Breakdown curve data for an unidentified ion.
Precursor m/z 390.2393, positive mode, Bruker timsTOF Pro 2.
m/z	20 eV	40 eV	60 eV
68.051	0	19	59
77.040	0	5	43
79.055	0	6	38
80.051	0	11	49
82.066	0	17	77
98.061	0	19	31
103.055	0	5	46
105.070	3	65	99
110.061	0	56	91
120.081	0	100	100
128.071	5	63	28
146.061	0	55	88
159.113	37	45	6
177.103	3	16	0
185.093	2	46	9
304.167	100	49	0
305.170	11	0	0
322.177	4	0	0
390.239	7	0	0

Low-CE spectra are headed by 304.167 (C16H22N3O3+); high-CE spectra are headed by 120.081 (C8H10N+).
Adduct	[M+H]+
Fragments	304.167 C16H22N3O3+; 185.093 C8H13N2O3+; 177.103 C10H13N2O+; 159.113 C7H15N2O2+; 146.061 C9H8NO+; 128.071 C6H10NO2+; 120.081 C8H10N+; 110.061 C6H8NO+
Formula	C21H31N3O4
Smiles	CNC(=O)CC1CN(C(=O)NCc2cccc(COC3CCCC3)c2)CC1O
